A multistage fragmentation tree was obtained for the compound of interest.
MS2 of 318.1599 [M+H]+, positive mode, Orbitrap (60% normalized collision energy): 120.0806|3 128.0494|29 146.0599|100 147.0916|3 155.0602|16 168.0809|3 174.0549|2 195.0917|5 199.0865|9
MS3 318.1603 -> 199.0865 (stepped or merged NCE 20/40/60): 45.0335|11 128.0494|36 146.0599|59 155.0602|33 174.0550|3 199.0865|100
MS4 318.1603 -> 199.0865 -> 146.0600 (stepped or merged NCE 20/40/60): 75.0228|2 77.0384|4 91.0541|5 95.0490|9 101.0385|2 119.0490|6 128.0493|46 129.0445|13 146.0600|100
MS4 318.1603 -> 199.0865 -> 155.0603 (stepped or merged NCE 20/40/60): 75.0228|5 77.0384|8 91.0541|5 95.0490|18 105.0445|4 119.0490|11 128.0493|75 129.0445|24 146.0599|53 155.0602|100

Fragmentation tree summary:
C20H20N3O+ -(C8H9N)-> C12H11N2O+ -(C3H3N)-> C9H8NO+
C20H20N3O+ -(C8H9N)-> C12H11N2O+ -(C2H4O)-> C10H7N2+
- Empirical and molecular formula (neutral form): C20H19N3O
- Structural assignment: O=C(c1ccc2ccccc2n1)N1CCN(c2ccccc2)CC1
